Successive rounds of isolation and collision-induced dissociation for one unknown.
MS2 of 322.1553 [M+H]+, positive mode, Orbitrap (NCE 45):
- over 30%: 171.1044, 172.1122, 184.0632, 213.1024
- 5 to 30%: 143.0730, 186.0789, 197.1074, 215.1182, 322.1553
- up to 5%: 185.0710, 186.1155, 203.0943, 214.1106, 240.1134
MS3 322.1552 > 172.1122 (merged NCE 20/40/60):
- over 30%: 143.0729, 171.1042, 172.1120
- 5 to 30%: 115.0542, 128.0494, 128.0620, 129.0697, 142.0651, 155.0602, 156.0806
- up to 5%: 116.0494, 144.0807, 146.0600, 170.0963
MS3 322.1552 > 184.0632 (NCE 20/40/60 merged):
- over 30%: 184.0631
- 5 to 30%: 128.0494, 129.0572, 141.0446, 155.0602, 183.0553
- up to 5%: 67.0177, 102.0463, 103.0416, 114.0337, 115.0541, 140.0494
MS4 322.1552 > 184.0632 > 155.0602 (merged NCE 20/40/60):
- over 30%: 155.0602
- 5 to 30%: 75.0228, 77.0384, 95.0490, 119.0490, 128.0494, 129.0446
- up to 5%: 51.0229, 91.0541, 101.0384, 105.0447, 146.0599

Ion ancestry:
C19H20N3O2+ -(C7H6N2O2)-> C12H14N+
C19H20N3O2+ -(C8H12NO)-> C11H8N2O+ -(CHO)-> C10H7N2+
1. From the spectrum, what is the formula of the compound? C19H19N3O2
2. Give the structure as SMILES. CCCc1cc(C(=O)NN=Cc2ccc(C)o2)c2ccccc2n1
3. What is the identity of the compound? N'-[(5-methyl-2-furyl)methylene]-2-propyl-4-quinolinecarbohydrazide
